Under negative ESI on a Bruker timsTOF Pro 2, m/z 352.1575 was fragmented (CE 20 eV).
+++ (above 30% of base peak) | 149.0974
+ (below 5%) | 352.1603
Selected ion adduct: [M-H]-
What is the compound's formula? C18H27NO4S
What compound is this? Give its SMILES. CC(C)(C)c1ccc(OCCNC(=O)CC2CCS(=O)(=O)C2)cc1
